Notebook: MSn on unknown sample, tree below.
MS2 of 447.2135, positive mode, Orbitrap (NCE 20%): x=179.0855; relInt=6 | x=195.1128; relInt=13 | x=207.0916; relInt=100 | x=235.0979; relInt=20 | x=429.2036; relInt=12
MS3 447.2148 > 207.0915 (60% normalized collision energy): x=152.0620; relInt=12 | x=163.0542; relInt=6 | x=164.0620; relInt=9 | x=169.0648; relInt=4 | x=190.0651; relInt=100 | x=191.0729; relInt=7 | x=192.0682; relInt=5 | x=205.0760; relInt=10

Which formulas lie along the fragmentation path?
C24H27N6O3+ -(C10H16N4O3)-> C14H11N2+
adduct: [M+H]+
formula: C24H26N6O3
smiles: OC(C)(C)c1nc(CCC)n(Cc2ccc(-c3ccccc3-c3nn[nH]n3)cc2)c1C(=O)O
name: Olmesartan
